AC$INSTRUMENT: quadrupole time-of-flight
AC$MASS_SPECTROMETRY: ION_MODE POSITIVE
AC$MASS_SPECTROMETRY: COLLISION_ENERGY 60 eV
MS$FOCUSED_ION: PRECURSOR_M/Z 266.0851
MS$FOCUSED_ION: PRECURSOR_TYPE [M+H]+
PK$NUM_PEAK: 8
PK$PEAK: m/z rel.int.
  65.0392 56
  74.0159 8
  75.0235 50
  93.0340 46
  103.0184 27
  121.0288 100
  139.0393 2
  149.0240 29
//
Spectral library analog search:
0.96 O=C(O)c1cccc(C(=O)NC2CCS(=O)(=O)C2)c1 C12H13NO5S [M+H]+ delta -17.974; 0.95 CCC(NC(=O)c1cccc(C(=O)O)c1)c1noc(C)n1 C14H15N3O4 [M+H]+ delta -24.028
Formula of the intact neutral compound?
C13H15NO3S
Assigned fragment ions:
149.0240 C8H5O3+, 121.0288 C7H5O2+, 93.0340 C6H5O+, 75.0235 C6H3+, 65.0392 C5H5+
Can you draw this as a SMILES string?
O=C(O)c1ccc(C(=O)N2CCCSCC2)cc1
Any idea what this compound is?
4-(1,4-thiazepane-4-carbonyl)benzoic acid
